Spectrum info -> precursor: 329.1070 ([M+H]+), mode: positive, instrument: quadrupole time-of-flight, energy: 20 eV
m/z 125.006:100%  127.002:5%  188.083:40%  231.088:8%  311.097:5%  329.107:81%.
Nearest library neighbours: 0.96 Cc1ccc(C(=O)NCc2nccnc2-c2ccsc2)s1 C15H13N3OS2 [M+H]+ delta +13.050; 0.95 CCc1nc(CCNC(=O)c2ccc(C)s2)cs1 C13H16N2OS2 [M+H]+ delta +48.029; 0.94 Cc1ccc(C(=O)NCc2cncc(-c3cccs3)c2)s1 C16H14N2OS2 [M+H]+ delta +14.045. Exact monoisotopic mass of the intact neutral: 328.0994. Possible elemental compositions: C16H16N4O2S (+1.0 ppm), C15H20O6S (+5.1 ppm), C9H19ClFN6O2P (+5.4 ppm); 69 CHNOPSFCl formulas within 10 ppm. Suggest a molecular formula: C16H16N4O2S. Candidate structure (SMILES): COc1ccc(-c2nc(CNC(=O)c3ccc(C)s3)n[nH]2)cc1.
